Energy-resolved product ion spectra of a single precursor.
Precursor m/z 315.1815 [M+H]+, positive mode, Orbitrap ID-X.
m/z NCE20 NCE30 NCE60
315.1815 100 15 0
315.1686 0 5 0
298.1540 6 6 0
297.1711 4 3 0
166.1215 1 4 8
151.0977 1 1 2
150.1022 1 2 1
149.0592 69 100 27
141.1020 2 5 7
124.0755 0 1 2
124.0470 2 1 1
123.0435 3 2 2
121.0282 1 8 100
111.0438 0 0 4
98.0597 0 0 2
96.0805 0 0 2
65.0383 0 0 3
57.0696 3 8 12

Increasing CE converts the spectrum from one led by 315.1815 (C17H23N4O2+) to one led by 121.0282 (C7H5O2+).
Formula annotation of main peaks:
149.0592 C9H9O2+, 121.0282 C7H5O2+
Formula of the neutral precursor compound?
C17H22N4O2
What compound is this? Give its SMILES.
CCOc1ccc(C(=O)NCc2cc(C)nc(N(C)C)n2)cc1
